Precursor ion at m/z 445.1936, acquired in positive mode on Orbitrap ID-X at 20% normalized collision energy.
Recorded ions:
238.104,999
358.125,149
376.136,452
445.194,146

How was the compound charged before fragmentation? [M+H]+. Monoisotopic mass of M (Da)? 444.1861. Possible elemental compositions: C24H26F2N2O4 (+0.6 ppm), C20H30F5O3P (+2.4 ppm), C12H29F5N8S2 (-3.0 ppm); 96 CHNOPSFCl formulas within 5 ppm. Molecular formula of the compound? C24H26F2N2O4. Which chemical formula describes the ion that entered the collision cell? C24H27F2N2O4+. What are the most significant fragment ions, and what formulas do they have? 358.125 C20H18F2NO3+; 238.104 C13H14F2NO+. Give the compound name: 4-(4-{[1-(3,4-difluorobenzoyl)piperidin-3-yl]methoxy}benzoyl)morpholine. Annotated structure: O=C(c1ccc(OCC2CCCN(C(=O)c3ccc(F)c(F)c3)C2)cc1)N1CCOCC1.
